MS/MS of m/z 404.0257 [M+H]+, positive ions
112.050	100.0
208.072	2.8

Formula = C9H15N3O11P2
Precursor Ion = C9H16N3O11P2+
Class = Nucleosides, nucleotides, and analogues > Pyrimidine nucleotides > Pyrimidine ribonucleotides
Name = Cytidine 5'-diphosphate
Smiles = Nc1ccn(C2OC(COP(=O)(O)OP(=O)(O)O)C(O)C2O)c(=O)n1
Reported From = Homo sapiens
Instrument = Orbitrap ID-X
Collision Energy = NCE 15%
